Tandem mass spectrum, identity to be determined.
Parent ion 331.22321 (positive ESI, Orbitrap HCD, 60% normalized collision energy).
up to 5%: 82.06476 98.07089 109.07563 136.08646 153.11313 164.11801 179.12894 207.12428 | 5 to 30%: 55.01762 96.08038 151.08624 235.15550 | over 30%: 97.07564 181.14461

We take [M+H]+, so the intact neutral weighs 331.22321 - 1.0073 = 330.2159 Da.
8 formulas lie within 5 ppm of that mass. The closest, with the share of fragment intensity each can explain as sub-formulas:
C17H34N2S2 -1.2 ppm, 54%
C16H30N2O5 +1.4 ppm, 56%
C17H26N6O -2.7 ppm, 100%
C9H28ClFN10 -3.5 ppm, 16%
m/z 181.14461 cannot arise from C16H30N2O5, but from C17H26N6O it is readily C9H17N4+.
Taking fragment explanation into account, C17H26N6O ranks highest (-2.7 ppm; RDBE 8).
Taking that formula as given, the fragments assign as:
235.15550 C12H19N4O+, loss of C5H8N2
181.14461 C9H17N4+, loss of C8H10N2O
151.08624 C8H11N2O+, loss of C9H16N4
97.07564 C5H9N2+, loss of C12H18N4O
96.08038 C6H10N+, loss of C11H17N5O
82.06476 C5H8N+, loss of C12H19N5O
55.01762 C3H3O+, loss of C14H24N6
The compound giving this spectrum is 3-(3,5-DIMETHYL-1H-PYRAZOL-1-YL)-1-[4-(4-ETHYL-4H-1,2,4-TRIAZOL-3-YL)PIPERIDIN-1-YL]PROPAN-1-ONE, C17H26N6O, SMILES CCn1cnnc1C1CCN(C(=O)CCn2nc(C)cc2C)CC1.
